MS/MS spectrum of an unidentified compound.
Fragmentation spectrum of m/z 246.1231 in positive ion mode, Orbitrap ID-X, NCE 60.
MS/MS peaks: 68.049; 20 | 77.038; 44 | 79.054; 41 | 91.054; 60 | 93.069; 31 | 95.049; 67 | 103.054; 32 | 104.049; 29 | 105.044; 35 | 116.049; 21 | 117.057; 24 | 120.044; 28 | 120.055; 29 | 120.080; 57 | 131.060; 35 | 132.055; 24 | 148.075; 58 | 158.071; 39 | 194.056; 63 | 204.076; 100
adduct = [M+H]+
formula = C13H15N3O2
groups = carboxylic acid, pyridine, pyrazole
smiles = c12cnn(C(C)C)c1nc(C1CC1)cc2C(=O)O
